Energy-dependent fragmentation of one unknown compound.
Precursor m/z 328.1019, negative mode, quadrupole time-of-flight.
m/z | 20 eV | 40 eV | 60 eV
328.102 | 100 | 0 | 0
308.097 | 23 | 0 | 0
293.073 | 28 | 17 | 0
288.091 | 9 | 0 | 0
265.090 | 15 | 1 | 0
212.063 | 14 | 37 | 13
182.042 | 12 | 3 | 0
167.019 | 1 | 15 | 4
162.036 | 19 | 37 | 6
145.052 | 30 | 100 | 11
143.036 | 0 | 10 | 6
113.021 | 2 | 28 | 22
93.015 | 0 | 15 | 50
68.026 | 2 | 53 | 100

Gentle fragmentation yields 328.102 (C16H12F2N5O-) as the main ion, while stronger fragmentation makes 68.026 (C2H2N3-) the main ion.
1. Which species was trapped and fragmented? [M-H]-
2. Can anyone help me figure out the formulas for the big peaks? 308.097 C16H11FN5O-; 293.073 C15H8FN5O-; 182.042 C9H6F2NO-; 162.036 C9H5FNO-; 145.052 C7H5N4-; 113.021 C6H3F2-; 93.015 C6H2F-; 68.026 C2H2N3-
3. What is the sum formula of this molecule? C16H13F2N5O
4. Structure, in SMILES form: N(C(=O)c1ccnc(-n2cncn2)c1)C(C)c1cc(F)ccc1F
